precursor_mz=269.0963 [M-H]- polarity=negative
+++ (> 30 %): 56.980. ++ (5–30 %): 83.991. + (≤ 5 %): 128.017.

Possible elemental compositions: C12H18N2O3S (-0.9 ppm), C10H12F2N6O (-1.8 ppm), C13H11FN6 (+2.4 ppm), C14H19ClO3 (+4.8 ppm); 13 CHNOPSFCl formulas within 5 ppm. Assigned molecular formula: C12H18N2O3S. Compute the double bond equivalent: 5. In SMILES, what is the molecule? CC(O)c1ncc(C(=O)NC2(C)CCOCC2)s1. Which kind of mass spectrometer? Orbitrap ID-X. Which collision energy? 60% (normalized).
